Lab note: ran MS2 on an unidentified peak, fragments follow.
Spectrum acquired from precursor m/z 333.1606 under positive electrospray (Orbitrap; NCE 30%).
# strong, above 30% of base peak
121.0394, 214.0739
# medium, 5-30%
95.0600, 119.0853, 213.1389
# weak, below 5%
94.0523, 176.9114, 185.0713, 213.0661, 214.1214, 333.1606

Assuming [M+H]+, what neutral mass results? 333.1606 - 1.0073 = 332.1533 Da.
Accurate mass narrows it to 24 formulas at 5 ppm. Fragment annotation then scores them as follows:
C18H21FN2O3 -0.9 ppm, 100%
C21H20N2O2 +2.5 ppm, 100%
C11H18F2N8O2 +3.7 ppm, 99%
Result: C21H20N2O2 (+2.5 ppm, RDBE 13). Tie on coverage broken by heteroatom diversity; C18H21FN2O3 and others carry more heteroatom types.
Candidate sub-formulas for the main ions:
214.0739 C12H10N2O2+, loss of C9H11
121.0394 C6H5N2O+, loss of C15H16O
119.0853 C9H11+, loss of C12H10N2O2
95.0600 C5H7N2+, loss of C16H14O2
Answer: Ly93; C21H20N2O2; CCc1ccccc1COc1ccccc1C(=O)Nc1cccnc1
